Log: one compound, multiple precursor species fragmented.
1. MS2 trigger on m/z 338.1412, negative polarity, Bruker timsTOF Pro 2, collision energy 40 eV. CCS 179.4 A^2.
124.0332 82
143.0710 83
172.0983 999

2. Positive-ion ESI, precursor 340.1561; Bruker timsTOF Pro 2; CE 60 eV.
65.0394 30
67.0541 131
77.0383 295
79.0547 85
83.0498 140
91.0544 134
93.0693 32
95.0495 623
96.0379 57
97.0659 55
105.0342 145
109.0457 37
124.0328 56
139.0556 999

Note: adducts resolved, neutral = 339.1485 from 338.1412 as [M-H]-; 339.1488 from 340.1561 as [M+H]+.
Q: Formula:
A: C17H22FNO5
Q: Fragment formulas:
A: from the [M+H]+ precursor, 139.0556 C8H8FO+, 95.0495 C6H7O+, 91.0544 C7H7+, 83.0498 C5H7O+, 77.0383 C6H5+
Q: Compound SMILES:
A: Fc1cc(CC(=O)NCC(C(=O)O)C2CCOCC2)ccc1OC
